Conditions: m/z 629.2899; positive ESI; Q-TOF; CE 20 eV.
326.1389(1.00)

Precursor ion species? [2M+Na]+. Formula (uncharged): C15H18FN5O. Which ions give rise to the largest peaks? 326.1389 C15H18FN5NaO+.
